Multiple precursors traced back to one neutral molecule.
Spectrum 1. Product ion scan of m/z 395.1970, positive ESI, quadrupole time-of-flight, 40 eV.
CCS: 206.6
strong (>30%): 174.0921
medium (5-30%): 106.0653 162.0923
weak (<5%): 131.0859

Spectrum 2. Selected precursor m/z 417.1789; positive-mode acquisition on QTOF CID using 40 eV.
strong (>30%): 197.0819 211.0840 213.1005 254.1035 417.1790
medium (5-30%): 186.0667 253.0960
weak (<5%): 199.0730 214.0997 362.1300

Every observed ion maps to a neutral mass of 394.1897 from 395.1970 as [M+H]+; 394.1897 from 417.1789 as [M+Na]+.
Q: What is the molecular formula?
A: C23H26N2O4
Q: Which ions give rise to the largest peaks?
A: from the [M+Na]+ precursor, 254.1035 C13H15N2NaO2+, 253.0960 C15H13N2O2+, 213.1005 C11H14N2NaO+, 211.0840 C11H12N2NaO+, 186.0667 C12H10O2+
Q: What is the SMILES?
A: CC1(C)Cc2cccc(OCC(=O)NCc3ccc(N4CCCC4=O)cc3)c2O1
